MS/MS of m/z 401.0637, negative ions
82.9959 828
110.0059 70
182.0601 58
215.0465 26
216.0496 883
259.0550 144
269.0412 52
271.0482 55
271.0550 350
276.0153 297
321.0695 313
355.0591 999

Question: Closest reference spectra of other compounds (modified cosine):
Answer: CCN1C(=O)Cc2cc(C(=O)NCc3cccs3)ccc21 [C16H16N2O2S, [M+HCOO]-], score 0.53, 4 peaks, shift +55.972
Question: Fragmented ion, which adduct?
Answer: [M+HCOO]-
Question: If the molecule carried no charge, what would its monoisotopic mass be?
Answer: 356.0653
Question: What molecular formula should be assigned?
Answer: C18H16N2O2S2
Question: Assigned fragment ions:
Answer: 355.0591 C18H15N2O2S2-; 216.0496 C12H10NOS-; 82.9959 C4H3S-
Question: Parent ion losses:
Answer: CH2O2 (formic acid from the adduct) to 355.0591
Question: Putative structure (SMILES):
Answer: c1(C(=O)NCc2cccs2)cccc(C(=O)NCc2cccs2)c1
Question: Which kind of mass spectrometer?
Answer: Bruker timsTOF Pro 2
Question: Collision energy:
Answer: 40 eV
Question: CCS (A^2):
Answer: 195.8
